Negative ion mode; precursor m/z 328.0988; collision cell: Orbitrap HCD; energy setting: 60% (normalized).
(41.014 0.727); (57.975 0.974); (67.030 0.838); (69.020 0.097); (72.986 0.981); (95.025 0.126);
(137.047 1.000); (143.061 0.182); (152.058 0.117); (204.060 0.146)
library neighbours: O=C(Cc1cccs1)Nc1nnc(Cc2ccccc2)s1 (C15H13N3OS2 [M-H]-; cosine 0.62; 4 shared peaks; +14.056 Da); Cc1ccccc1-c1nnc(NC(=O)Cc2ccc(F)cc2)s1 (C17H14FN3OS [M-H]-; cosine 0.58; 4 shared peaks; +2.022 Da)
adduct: [M-H]-
candidate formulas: C16H18F3NOS (-0.1 ppm), C14H15N7OS (+0.6 ppm), C12H24ClNO5S (-0.9 ppm); 32 CHNOPSFCl formulas within 5 ppm
formula: C14H15N7OS
groups: amide, benzene ring
smiles: CC(C(=O)Nc1nnc(CCc2ccccc2)s1)n1cnnn1
